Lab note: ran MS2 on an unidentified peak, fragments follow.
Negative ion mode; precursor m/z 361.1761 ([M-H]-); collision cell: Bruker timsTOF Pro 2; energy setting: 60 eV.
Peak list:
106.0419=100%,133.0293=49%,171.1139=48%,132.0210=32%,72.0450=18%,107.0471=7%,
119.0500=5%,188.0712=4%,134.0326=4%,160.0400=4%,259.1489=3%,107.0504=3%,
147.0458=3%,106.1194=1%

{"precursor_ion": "C19H25N2O5-", "formula": "C19H26N2O5", "rdbe": "8", "smiles": "COc1ccccc1CC(=O)N1CCCC(N(CC(=O)O)C(C)=O)CC1"}
